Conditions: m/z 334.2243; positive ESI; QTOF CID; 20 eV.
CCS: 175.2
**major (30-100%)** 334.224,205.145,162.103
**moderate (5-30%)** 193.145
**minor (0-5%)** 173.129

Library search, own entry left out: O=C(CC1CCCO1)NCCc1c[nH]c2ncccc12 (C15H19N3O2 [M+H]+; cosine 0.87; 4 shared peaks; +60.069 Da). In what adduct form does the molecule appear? [M+H]+. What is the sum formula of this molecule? C17H27N5O2. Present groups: amide; tertiary amine; piperidine; morpholine. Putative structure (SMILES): CN(CCC(=O)N1CCOCC1)C1CCCN(c2cccnn2)C1.
